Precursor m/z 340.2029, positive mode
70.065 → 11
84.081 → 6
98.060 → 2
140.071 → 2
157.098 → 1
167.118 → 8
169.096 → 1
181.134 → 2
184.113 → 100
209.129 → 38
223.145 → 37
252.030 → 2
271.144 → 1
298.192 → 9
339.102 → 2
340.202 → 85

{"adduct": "[M+H]+", "formula": "C20H25N3O2", "fragments": "298.192 C18H24N3O+, 223.145 C12H19N2O2+, 209.129 C11H17N2O2+, 184.113 C13H14N+, 167.118 C9H15N2O+, 84.081 C5H10N+, 70.065 C4H8N+", "diagnostic_ions": "84.081 = tetrahydropyridinium (piperidine type); 70.065 = pyrrolinium (proline/pyrrolidine immonium)", "smiles": "c1cccc2[nH]c(C3CCCCN3C(=O)C3CCN(C(C)=O)C3)cc12", "instrument": "Bruker timsTOF Pro 2", "collision_energy": "20 eV", "ccs": "177.4"}
